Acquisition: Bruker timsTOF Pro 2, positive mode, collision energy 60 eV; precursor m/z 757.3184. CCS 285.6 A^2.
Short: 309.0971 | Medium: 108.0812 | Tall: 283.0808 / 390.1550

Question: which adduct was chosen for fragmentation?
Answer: [2M+Na]+
Question: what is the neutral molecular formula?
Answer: C19H21N5O3
Question: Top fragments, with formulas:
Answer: 309.0971 C16H13N4O3+; 283.0808 C12H12N4NaO3+; 108.0812 C7H10N+
Question: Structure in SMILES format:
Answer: Cc1c(C(=O)NC(C)c2ccn(C)c2)nnn1-c1ccc2c(c1)OCCO2
